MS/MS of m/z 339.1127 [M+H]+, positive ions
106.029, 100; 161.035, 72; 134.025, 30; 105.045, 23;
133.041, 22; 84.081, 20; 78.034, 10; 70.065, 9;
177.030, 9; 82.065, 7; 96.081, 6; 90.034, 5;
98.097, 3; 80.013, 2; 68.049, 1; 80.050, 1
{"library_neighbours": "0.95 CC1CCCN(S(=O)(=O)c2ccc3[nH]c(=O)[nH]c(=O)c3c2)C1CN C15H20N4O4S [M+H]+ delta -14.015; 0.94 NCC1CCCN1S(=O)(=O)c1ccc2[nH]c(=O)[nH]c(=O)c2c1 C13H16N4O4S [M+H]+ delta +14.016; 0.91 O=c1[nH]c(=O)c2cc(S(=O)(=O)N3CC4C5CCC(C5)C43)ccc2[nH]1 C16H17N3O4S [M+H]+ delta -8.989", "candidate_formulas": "C14H18N4O4S (+1.6 ppm), C11H19FN4O5S (-1.8 ppm), C17H15ClN6 (+2.2 ppm), C16H25Cl2FS (+4.8 ppm); 82 CHNOPSFCl formulas within 10 ppm", "formula": "C14H18N4O4S", "fragments": "161.035 C8H5N2O2+; 133.041 C7H5N2O+; 84.081 C5H10N+; 78.034 C5H4N+; 70.065 C4H8N+", "smiles": "CNCC1CCCN1S(=O)(=O)c1ccc2[nH]c(=O)[nH]c(=O)c2c1", "instrument": "Bruker timsTOF Pro 2", "collision_energy": "60 eV", "ccs": "180.7"}
